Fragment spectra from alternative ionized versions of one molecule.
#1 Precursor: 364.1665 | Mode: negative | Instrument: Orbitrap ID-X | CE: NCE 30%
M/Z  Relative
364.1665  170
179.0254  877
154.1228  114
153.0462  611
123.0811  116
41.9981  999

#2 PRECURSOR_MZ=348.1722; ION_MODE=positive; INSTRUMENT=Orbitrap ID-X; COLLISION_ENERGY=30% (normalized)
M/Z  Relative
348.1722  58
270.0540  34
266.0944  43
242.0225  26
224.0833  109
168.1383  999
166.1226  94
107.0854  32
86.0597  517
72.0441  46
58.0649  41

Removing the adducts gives 365.1738 from 364.1665 as [M-H]-; 365.1755 from 348.1722 as [M+H-H2O]+.
Formula: C18H24FN3O4
Fragments: from the [M+H-H2O]+ precursor, 224.0833 C10H11FN3O2+; 168.1383 C10H18NO+; 166.1226 C10H16NO+; 86.0597 C4H8NO+; 72.0441 C3H6NO+
Smiles: NC(=O)c1cc(NC(=O)N2CCOCC2C2CCCCC2O)ccc1F
